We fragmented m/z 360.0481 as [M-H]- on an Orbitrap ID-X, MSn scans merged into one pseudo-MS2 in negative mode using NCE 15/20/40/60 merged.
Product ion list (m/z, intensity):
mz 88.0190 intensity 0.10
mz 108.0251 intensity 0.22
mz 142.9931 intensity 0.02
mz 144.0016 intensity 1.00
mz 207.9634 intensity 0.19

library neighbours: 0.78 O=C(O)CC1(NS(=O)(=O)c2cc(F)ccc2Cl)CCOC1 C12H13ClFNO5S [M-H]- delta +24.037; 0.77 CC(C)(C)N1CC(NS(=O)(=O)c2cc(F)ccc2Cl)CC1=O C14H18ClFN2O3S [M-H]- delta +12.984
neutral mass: 361.0551
formula: C15H17ClFNO4S
precursor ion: C15H16ClFNO4S-
fragments: 144.0016 C6H4ClFN-, 108.0251 C6H3FN-, 88.0190 C6H2N-
class: Benzene and substituted derivatives / Sulfanilides
smiles: CCOC(=O)C1=CCCCC1S(=O)(=O)Nc1ccc(F)cc1Cl
name: ethyl 6-(N-(2-chloro-4-fluorophenyl)sulfamoyl)cyclohex-1-enecarboxylate
